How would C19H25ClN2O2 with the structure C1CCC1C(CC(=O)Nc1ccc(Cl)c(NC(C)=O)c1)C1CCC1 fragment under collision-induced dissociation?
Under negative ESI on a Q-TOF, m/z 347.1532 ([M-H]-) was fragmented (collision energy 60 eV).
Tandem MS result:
104.039 (29)(C6H4N2-) 105.046 (7)(C6H5N2-) 131.026 (8) 132.032 (9)(C7H4N2O-) 141.022 (55)(C6H6ClN2-) 147.057 (25)(C8H7N2O-)
167.002 (26)(C7H4ClN2O-) 173.036 (100)(C9H5N2O2-) 183.033 (9)(C8H8ClN2O-) 187.052 (5)(C10H7N2O2-) 188.060 (5)(C10H8N2O2-) 209.016 (5)
Ion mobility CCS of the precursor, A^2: 190.3
